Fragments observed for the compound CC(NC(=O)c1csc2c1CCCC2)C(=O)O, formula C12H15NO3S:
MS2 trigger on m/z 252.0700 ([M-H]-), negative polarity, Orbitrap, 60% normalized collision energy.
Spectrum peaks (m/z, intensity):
{"peak_list": [[41.9981, 6, "CNO-"], [82.9956, 11, "C4H3S-"], [109.0112, 18, "C6H5S-"], [111.0274, 5, "C6H7S-"], [137.0424, 100, "C8H9S-"]]}
